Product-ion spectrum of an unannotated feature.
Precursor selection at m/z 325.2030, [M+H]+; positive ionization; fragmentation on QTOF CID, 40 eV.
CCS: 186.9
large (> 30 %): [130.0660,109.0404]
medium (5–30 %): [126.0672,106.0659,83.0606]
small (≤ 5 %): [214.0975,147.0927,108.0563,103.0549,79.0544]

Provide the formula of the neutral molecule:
C19H24N4O
Elucidated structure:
C(=O)(NC(CC#N)c1ccccc1)c1cnn(C(CC)CC)c1C
Compound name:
N-(2-cyano-1-phenylethyl)-5-methyl-1-(pentan-3-yl)-1H-pyrazole-4-carboxamide
